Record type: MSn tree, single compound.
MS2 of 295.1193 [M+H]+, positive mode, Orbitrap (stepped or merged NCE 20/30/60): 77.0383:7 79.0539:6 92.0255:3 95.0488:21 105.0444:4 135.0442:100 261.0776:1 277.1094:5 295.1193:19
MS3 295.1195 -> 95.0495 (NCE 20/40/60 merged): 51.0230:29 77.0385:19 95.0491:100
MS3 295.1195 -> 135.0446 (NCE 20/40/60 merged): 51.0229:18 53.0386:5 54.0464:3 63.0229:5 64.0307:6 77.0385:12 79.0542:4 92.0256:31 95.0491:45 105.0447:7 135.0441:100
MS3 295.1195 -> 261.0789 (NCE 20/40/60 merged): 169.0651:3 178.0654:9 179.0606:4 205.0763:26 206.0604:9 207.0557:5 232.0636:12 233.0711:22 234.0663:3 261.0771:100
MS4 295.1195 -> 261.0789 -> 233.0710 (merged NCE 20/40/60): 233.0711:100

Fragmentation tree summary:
C16H15N4O2+ -(C10H8N4O)-> C6H7O+
C16H15N4O2+ -(C8H8N4)-> C8H7O2+
C16H15N4O2+ -(CH6O)-> C15H9N4O+ -(N2)-> C15H9N2O+
{"formula": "C16H14N4O2", "smiles": "COc1ccccc1C(=O)Nc1cn[nH]c1-c1ccccn1"}
